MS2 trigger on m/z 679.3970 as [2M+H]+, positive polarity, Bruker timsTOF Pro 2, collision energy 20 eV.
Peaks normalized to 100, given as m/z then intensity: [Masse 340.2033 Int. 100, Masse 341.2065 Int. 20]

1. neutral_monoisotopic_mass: 339.1947
2. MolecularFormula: C20H25N3O2
